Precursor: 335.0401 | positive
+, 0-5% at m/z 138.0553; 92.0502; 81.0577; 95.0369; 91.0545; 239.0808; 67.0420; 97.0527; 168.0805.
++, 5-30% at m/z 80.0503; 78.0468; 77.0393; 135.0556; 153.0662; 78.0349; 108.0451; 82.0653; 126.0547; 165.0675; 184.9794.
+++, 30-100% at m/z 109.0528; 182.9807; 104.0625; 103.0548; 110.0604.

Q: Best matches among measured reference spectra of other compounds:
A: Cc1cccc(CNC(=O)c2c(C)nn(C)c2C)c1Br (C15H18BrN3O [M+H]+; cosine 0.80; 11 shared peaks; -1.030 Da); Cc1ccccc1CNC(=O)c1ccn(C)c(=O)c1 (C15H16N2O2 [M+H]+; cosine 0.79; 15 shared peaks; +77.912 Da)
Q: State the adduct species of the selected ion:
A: [M+H]+
Q: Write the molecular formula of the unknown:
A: C15H15BrN2O2
Q: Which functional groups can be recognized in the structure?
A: amide, benzene ring, pyridine, aryl bromide
Q: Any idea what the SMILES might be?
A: Cc1cccc(CNC(=O)c2ccn(C)c(=O)c2)c1Br
Q: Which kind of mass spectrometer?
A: Bruker timsTOF Pro 2
Q: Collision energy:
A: 60 eV
Q: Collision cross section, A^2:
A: 174.7
